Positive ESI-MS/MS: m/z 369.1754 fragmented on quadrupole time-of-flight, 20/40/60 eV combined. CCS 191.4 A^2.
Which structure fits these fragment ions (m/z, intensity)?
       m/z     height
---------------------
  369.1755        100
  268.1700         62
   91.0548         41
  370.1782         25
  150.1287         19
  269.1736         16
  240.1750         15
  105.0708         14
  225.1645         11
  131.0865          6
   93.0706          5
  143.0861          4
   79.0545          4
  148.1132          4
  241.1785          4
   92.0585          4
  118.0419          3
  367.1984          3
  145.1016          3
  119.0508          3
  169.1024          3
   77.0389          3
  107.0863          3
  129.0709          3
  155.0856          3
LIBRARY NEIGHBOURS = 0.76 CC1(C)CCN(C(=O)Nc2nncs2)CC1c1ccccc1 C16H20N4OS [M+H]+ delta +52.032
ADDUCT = [M+H]+
FORMULA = C20H24N4OS
GROUPS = amide, thioether, benzene ring
SMILES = n1nc[nH]c1SCc1ccc(C(=O)N2CC3CC4CC(C3)CC2C4)cc1
